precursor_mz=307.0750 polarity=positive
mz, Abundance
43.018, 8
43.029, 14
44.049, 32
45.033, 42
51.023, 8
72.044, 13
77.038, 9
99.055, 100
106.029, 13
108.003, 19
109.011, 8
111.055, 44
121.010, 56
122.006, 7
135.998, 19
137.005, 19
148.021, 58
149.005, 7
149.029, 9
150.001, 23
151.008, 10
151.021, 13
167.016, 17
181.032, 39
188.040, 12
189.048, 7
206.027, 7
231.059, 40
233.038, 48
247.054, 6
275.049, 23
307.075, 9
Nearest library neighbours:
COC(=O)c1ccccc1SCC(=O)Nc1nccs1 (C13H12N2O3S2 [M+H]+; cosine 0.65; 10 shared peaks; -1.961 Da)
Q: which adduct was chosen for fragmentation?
[M+H]+
Exact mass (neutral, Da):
306.0674
What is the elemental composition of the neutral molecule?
C14H14N2O4S
Moieties:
ester, amide, methoxy, thioether, benzene ring
Please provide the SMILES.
COC(=O)c1ccccc1SCC(=O)Nc1cc(C)on1
Putative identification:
methyl 2-({2-[(5-methyl-3-isoxazolyl)amino]-2-oxoethyl}sulfanyl)benzoate
Instrument:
Orbitrap ID-X, MSn scans merged into one pseudo-MS2
Which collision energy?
stepped or merged NCE 15/20/40/60
